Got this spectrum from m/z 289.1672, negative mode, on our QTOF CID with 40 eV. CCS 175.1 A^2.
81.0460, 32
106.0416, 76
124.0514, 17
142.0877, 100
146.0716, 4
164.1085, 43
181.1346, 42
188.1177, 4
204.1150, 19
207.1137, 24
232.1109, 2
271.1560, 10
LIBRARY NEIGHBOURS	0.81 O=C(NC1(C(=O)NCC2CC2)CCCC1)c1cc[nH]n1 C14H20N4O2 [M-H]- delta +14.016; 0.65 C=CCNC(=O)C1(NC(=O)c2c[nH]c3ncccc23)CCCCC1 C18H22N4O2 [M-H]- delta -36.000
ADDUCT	[M-H]-
CANDIDATE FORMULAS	C15H22N4O2 (+0.7 ppm), C8H22N10S (-1.7 ppm), C10H22F4N4O (+5.2 ppm); 13 CHNOPSFCl formulas within 10 ppm
FORMULA	C15H22N4O2
RDBE	7
NAME	3-methyl-N-{1-[(prop-2-en-1-yl)carbamoyl]cyclohexyl}-1H-pyrazole-5-carboxamide
SMILES	C=CCNC(=O)C1(NC(=O)c2cc(C)n[nH]2)CCCCC1
